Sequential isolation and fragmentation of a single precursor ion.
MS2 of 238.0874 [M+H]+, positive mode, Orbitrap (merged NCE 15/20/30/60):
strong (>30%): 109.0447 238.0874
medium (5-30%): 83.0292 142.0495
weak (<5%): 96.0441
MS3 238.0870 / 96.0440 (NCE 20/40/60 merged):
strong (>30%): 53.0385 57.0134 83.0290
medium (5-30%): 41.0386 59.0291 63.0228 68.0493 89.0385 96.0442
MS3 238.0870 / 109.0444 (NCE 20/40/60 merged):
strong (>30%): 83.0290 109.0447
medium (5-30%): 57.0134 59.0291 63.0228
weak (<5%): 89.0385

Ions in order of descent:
C12H13FNO3+, minus C7H7FO2 gives C5H6NO+
C12H13FNO3+, minus C5H7NO3 gives C7H6F+
Question: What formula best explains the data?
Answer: C12H12FNO3
Question: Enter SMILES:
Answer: O=C(O)C1CC(=O)N(Cc2ccccc2F)C1
